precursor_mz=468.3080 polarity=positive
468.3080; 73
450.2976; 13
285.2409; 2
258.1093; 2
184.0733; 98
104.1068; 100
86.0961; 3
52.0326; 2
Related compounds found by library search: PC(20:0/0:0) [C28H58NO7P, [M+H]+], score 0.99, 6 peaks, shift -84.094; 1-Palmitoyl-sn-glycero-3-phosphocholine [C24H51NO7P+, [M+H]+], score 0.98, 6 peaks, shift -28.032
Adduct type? [M]+
Assigned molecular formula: C22H47NO7P+
Elemental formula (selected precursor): C22H47NO7P+
For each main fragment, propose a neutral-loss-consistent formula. 450.2976 C22H45NO6P+; 184.0733 C5H15NO4P+; 104.1068 C5H14NO+
Identify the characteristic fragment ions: 184.0733 = phosphocholine head group, 104.1068 = choline
Which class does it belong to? Lipids and lipid-like molecules / Glycerophospholipids
Biosynthetic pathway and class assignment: Fatty acids > Glycerophospholipids > Glycerophosphocholines
Enter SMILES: CCCCCCCCCCCCCC(=O)OCC(O)COP(=O)(O)OCC[N+](C)(C)C
Title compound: 1-Myristoyl-sn-glycero-3-phosphocholine
Instrument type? Orbitrap ID-X
Which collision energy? NCE 20%
